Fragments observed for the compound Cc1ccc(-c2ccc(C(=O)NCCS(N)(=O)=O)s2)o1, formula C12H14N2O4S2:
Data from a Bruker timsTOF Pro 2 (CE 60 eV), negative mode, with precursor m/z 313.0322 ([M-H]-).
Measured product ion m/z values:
Major, over 30%: [61.9708 [NOS-]	63.9631 [O2S-]	78.9728 [HNO2S-]	79.9814 [H2NO2S-]]
Minor, up to 5%: [93.9949	93.9968 [CH4NO2S-]]
Collision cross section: 178.0
